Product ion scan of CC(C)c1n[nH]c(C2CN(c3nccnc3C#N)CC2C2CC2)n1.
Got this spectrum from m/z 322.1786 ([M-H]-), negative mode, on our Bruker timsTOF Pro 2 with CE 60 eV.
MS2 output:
(92.026, 3),(107.050, 9),(108.057, 14),(117.021, 4),(119.037, 4),(123.081, 40),(133.066, 3),(158.073, 5),(172.087, 5),(173.096, 3),(174.104, 100),(190.135, 5)
CCS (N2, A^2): 184.7
